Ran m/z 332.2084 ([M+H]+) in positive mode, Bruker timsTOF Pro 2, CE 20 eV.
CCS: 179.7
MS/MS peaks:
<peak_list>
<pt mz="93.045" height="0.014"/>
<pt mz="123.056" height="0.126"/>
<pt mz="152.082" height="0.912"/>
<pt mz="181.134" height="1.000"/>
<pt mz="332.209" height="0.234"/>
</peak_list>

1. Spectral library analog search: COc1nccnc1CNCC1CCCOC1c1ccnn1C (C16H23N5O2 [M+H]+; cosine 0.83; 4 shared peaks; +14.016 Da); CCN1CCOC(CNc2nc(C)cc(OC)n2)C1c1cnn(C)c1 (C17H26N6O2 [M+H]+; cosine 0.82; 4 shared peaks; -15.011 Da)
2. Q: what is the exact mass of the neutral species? 331.2008
3. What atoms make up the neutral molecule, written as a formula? C17H25N5O2
4. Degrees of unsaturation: 8
5. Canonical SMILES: CCn1nccc1C1OCCCC1CNCc1nccnc1OC
